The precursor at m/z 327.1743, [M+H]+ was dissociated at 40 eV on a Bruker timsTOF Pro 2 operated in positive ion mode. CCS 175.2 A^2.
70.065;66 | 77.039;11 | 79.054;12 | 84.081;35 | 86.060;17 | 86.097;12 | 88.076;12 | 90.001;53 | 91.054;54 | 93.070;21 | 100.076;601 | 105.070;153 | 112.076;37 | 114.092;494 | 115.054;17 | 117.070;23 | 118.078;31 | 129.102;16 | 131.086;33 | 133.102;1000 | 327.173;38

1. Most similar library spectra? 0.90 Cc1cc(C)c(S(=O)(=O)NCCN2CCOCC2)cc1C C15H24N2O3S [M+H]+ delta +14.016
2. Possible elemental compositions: C16H26N2O3S (+1.9 ppm), C11H27ClN6OS (+4.5 ppm), C13H25ClF2N4O (-4.5 ppm), C17H19FN6 (+4.6 ppm), C16H26F4S (-6.5 ppm); 38 CHNOPSFCl formulas within 10 ppm
3. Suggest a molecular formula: C16H26N2O3S
4. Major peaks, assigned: 133.102 C10H13+; 114.092 C6H12NO+; 100.076 C5H10NO+
5. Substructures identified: tertiary amine, sulfonamide, benzene ring, morpholine
6. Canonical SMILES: Cc1cc(C)c(C)c(S(=O)(=O)NCCN2CCOCC2)c1C
